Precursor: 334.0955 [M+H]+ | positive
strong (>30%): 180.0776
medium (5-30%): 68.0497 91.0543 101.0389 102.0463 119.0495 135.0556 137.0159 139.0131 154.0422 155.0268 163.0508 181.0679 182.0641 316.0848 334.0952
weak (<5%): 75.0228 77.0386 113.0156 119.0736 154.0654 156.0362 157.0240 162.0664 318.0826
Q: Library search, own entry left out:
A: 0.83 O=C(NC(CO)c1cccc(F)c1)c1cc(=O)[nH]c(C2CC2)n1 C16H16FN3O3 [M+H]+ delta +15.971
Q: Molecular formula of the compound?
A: C16H16ClN3O3
Q: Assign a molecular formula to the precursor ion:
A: C16H17ClN3O3+
Q: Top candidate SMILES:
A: c1(C2CC2)nc(C(=O)NC(CO)c2cccc(Cl)c2)cc(=O)[nH]1
Q: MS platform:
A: Bruker timsTOF Pro 2
Q: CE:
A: 20/40/60 eV combined
Q: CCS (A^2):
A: 186.0
